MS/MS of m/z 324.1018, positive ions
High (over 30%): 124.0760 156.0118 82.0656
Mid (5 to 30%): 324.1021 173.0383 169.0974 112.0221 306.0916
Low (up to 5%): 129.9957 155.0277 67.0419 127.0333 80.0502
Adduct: [M+H]+
Formula: C14H17N3O4S
Fragments: 169.0974 C8H13N2O2+; 156.0118 C6H6NO2S+; 124.0760 C7H10NO+; 112.0221 C5H6NS+; 82.0656 C5H8N+
Smiles: Cc1noc(C)c1C(C)C(=O)NC(C)c1ncc(C(=O)O)s1
Name: 2-{1-[2-(3,5-dimethyl-1,2-oxazol-4-yl)propanamido]ethyl}-1,3-thiazole-5-carboxylic acid
Instrument: Bruker timsTOF Pro 2
Collision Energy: stepped 20/40/60 eV
Ccs: 246.5
